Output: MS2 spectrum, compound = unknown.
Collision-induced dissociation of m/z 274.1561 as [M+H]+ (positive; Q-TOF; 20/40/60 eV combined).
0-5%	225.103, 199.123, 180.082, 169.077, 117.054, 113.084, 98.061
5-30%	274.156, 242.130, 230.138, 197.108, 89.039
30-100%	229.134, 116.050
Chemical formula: C15H19N3O2
Write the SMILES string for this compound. C1CN(Cc2ccccc2C#N)C(COC)(C(N)=O)C1
